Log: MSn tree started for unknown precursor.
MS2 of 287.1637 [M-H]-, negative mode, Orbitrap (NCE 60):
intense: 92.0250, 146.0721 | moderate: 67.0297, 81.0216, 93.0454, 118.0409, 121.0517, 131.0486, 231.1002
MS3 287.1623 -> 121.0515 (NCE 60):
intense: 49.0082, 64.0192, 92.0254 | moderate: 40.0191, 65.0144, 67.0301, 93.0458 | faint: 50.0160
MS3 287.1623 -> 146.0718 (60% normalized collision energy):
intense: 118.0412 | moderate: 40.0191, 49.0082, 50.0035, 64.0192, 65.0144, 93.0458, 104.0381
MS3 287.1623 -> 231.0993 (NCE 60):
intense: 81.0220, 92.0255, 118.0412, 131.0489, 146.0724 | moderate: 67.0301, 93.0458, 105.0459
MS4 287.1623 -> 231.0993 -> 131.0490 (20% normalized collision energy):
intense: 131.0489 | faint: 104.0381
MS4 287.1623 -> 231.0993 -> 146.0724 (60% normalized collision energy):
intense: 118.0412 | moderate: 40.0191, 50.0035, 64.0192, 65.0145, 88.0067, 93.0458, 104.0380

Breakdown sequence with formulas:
C14H19N6O- -(C9H14N2O)-> C5H5N4-
C14H19N6O- -(C4H8)-> C10H11N6O-
Formula:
C14H20N6O
Which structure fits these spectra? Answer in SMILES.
CN(C(=O)c1n[nH]nc1-c1ccnn1C)C1CC(C)(C)C1
